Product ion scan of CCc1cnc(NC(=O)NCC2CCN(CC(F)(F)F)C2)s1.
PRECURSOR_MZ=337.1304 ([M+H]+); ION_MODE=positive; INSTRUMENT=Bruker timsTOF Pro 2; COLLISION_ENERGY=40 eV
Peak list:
87.0266: 3, 112.0373: 2 [C3H5F3N+], 126.9968: 3 [C4H3N2OS+], 129.0489: 14, 138.0537: 3 [C5H7F3N+], 155.0283: 100, 157.0241: 6, 164.0688: 11 [C7H9F3N+], 166.0847: 46 [C7H11F3N+], 183.1112: 20 [C7H14F3N2+], 209.0903: 8 [C8H12F3N2O+]
